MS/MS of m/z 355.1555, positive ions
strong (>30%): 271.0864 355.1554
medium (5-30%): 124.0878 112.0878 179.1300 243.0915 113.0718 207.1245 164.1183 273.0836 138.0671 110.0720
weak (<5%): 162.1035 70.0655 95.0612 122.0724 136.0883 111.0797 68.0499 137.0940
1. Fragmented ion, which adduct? [M+H]+
2. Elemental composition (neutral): C14H22N6O3S
3. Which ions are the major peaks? 271.0864 C10H15N4O3S+, 243.0915 C9H15N4O2S+, 179.1300 C9H15N4+, 124.0878 C6H10N3+, 112.0878 C5H10N3+
4. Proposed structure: Cc1cc(N2CCCC(NS(=O)(=O)N(C)CCC#N)C2=O)n(C)n1
5. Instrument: Bruker timsTOF Pro 2
6. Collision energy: stepped 20/40/60 eV
7. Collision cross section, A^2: 178.6
